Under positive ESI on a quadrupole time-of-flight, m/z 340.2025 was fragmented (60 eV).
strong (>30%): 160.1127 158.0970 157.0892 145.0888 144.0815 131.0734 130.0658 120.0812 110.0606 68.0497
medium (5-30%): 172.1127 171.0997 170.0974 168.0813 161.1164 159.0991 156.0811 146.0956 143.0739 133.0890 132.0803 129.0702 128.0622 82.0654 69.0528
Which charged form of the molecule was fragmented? [M+H]+. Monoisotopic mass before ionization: 339.1947. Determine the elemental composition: C20H25N3O2. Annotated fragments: 145.0888 C10H11N+, 144.0815 C10H10N+, 68.0497 C4H6N+. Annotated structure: Cc1ccc2c(c1)C1CN(C)CCC1N2C(=O)Cc1c(C)noc1C.
